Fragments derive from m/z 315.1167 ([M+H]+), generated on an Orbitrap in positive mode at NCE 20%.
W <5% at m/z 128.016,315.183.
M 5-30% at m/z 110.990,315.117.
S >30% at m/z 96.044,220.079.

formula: C17H18N2O2S
rdbe: 10
groups: amide; pyridine; piperidine; pyrrolidine; thiophene
smiles: O=C(c1ccsc1)N1C2CCC1CC(Oc1cccnc1)C2
